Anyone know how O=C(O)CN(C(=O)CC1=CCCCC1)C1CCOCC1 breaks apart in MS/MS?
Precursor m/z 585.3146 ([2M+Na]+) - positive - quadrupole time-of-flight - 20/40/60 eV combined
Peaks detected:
mz,intensity,formula
304.1520,100,C15H23NNaO4+
182.0783,25,C7H13NNaO3+
155.0863,3,
